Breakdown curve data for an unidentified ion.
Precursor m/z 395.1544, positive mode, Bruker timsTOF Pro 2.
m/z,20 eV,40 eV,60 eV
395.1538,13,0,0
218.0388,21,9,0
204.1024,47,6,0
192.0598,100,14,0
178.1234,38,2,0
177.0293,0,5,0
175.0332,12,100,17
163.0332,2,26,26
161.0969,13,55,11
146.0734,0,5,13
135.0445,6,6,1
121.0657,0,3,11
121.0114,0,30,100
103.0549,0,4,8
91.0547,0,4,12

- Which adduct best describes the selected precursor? [M+H]+
- For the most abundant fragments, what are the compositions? 218.0388 C10H8N3OS+, 204.1024 C12H14NO2+, 192.0598 C9H10N3S+, 178.1234 C11H16NO+, 175.0332 C9H7N2S+, 163.0332 C8H7N2S+, 161.0969 C11H13O+, 121.0657 C8H9O+
- Neutral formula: C21H22N4O2S
- Best-matching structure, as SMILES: c1ccc(-c2nnc(CNC(=O)N3CCCC3c3ccc(OC)cc3)s2)cc1
